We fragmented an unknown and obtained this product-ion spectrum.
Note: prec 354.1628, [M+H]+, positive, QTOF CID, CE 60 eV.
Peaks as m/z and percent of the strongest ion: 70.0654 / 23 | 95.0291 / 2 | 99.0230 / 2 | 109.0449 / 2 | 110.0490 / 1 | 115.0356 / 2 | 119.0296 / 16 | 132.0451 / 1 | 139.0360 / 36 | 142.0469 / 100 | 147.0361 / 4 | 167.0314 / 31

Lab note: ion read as [M+H]+, so M = 354.1628 - 1.0073 = 353.1555 Da.
formula_candidates=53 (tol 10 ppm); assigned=C17H21F2N3O3; error=+1.2 ppm; rdbe=8
Explaining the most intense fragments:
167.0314 C9H5F2O+, loss of C8H17N3O2
142.0469 C7H6F2N+, loss of C10H16N2O3
139.0360 C8H5F2+, loss of C9H17N3O3
119.0296 C8H4F+, loss of C9H18FN3O3
70.0654 C4H8N+, loss of C13H14F2N2O3; pyrrolinium (proline/pyrrolidine immonium)
Substructure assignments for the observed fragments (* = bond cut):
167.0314 *C(=O)CC(*)c1c(F)cccc1F
142.0469 *NC(*)c1c(F)cccc1F
139.0360 *CC(*)c1c(F)cccc1F
70.0654 *C1CCCN1*
The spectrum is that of 1-[3-(2,6-difluorophenyl)-3-acetamidopropanoyl]-N-methylpyrrolidine-2-carboxamide, C17H21F2N3O3, SMILES CNC(=O)C1CCCN1C(=O)CC(NC(C)=O)c1c(F)cccc1F.
